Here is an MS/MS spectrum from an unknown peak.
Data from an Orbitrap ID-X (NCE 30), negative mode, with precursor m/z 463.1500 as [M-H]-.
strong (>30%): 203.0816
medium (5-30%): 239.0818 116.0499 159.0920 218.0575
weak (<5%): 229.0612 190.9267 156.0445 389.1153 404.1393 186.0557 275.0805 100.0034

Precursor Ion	C25H23N2O7-
Fragments	229.0612 C12H9N2O3-; 218.0575 C12H10O4-; 203.0816 C11H11N2O2-; 186.0557 C11H8NO2-; 159.0920 C10H11N2-; 116.0499 C8H6N-
Formula	C25H24N2O7
Rdbe	15
Class	Organic acids and derivatives > Carboxylic acids and derivatives
Groups	carboxylic acid, amide, methoxy, benzene ring, indole
Smiles	C(c1c[nH]c2ccccc12)C(NC(=O)Cc1c(C)c2cc(OC)c(OC)cc2oc1=O)C(=O)O
